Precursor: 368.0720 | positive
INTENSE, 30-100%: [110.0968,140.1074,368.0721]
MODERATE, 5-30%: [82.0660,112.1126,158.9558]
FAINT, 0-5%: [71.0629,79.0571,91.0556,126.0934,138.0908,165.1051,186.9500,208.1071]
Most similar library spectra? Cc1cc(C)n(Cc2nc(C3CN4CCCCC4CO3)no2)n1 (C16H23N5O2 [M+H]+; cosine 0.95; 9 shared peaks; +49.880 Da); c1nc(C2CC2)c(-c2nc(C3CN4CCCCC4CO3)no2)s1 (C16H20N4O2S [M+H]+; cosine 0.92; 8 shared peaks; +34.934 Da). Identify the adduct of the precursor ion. [M+H]+. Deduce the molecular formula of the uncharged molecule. C14H18BrN5O2. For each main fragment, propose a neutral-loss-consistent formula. 140.1074 C8H14NO+, 112.1126 C7H14N+, 110.0968 C7H12N+. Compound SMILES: Brc1cnn(Cc2nc(C3CN4CCCCC4CO3)no2)c1. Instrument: Bruker timsTOF Pro 2. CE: 20/40/60 eV combined. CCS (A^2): 185.9.
